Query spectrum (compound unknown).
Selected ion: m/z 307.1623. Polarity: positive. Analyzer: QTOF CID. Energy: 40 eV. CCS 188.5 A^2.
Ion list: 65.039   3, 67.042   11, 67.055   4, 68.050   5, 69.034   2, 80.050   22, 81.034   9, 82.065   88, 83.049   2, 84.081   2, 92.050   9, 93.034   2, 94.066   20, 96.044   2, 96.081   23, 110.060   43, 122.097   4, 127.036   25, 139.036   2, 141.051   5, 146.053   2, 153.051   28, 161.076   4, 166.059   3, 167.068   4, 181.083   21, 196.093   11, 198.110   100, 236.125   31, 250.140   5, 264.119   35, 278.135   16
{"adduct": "[M+H]+", "formula": "C17H20F2N2O", "smiles": "c1(C2CCN(C(=O)C3C4CNCC43)CC2)cccc(F)c1F"}
